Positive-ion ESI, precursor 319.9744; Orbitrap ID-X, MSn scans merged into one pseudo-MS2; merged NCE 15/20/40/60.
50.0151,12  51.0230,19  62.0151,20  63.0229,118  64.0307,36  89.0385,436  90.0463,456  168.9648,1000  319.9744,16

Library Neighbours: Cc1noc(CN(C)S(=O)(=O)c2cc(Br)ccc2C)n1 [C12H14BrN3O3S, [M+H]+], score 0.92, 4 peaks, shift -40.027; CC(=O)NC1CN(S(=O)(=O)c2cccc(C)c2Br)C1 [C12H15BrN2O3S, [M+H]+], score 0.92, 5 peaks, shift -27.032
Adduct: [M+H]+
Neutral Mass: 318.9666
Formula: C14H10BrNOS
Smiles: Brc1ccc(CSc2nc3ccccc3o2)cc1
